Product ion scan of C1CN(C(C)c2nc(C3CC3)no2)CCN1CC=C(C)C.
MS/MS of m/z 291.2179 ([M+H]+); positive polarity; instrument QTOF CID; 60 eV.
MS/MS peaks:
+++ above 30% of base peak: [84.0810, 113.1077]
++ 5-30%: [69.0701, 70.0657, 83.0609, 84.0684, 97.0763, 111.0918]
Collision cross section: 175.1
